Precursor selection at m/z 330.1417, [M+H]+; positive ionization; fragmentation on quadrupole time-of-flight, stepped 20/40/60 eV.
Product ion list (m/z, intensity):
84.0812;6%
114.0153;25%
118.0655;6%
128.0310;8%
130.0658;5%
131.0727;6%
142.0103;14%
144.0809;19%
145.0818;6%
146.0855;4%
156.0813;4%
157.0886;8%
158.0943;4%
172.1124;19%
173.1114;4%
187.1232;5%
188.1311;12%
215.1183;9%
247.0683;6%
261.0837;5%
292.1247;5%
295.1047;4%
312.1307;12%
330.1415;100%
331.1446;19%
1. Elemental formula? C18H17F2N3O
2. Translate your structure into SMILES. O=C(c1ncc(F)cc1F)N1CC2CCCN2Cc2ccccc21
